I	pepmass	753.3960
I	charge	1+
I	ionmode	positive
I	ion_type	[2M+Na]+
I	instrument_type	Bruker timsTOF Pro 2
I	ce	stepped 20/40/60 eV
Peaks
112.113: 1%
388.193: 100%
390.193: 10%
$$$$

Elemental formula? C20H31NO3S. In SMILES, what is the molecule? CC(C)c1ccc(CCC(=O)N(C)C2CCCCC2S(C)(=O)=O)cc1.
